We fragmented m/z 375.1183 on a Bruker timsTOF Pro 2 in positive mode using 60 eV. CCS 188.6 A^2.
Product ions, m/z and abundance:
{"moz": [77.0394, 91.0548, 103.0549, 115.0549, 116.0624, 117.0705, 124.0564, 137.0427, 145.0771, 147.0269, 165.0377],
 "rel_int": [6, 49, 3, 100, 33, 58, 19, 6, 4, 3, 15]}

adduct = [M+H]+
formula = C19H19FN2O3S
fragments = 124.0564 C7H7FN+; 116.0624 C9H8+
smiles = O=C1C(NS(=O)(=O)c2ccc3c(c2)CCC3)CCN1c1ccccc1F
